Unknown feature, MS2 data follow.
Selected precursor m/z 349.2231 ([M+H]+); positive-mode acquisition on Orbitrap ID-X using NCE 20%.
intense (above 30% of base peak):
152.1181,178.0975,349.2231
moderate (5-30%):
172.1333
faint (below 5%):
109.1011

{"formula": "C18H28N4O3", "smiles": "Cc1ccc(NC(=O)NC(C)C2CC(C(=O)O)C2(C)C)c(N(C)C)n1"}
